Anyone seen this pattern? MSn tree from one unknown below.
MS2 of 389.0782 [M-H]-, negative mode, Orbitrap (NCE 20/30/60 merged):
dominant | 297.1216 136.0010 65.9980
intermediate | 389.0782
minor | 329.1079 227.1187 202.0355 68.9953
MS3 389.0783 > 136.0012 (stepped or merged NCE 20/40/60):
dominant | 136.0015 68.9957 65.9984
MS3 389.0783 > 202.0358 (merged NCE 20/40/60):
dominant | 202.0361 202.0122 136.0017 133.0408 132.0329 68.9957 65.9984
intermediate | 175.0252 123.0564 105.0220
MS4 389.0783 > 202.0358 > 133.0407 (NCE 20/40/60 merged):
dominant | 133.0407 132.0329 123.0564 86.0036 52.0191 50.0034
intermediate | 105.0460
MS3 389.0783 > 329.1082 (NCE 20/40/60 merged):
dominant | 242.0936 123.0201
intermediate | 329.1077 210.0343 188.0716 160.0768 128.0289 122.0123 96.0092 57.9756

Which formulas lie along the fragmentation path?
C16H16F3N2O4S- -(C12H15NO3S)-> C4HF3NO-
{"formula": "C16H17F3N2O4S", "smiles": "O=S(=O)(NCCC1=CCCCC1)c1ccc(-c2cc(C(F)(F)F)on2)o1", "name": "N-[2-(CYCLOHEX-1-EN-1-YL)ETHYL]-5-[5-(TRIFLUOROMETHYL)-1,2-OXAZOL-3-YL]FURAN-2-SULFONAMIDE"}
